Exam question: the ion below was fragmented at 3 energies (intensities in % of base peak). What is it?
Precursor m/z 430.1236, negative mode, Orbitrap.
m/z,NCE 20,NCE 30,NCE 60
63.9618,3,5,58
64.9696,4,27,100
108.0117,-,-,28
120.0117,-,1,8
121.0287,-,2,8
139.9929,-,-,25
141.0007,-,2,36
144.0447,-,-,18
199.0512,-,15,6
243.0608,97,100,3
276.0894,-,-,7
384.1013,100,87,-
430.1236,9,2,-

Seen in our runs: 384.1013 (C19H18N3O4S-) tops the low-energy scan, 64.9696 (HO2S-) tops the high-energy scan.
ADDUCT	[M-H]-
FORMULA	C21H22FN3O4S
SMILES	c1ccc(N2CCN(S(=O)(=O)CCNC(=O)c3cc4ccccc4o3)CC2)c(F)c1
